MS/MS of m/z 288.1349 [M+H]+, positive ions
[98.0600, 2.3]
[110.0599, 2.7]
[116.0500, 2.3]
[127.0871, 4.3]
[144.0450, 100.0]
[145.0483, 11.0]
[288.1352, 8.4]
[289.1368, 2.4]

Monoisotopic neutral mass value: 287.1270
Which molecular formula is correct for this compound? C15H17N3O3
Functional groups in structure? amide, alcohol, benzene ring, indole, piperidine
Which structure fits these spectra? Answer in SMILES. NC(=O)C1(O)CCN(C(=O)c2cccc3cc[nH]c23)CC1
MS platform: Bruker timsTOF Pro 2
CE: 20 eV
CCS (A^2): 162.4
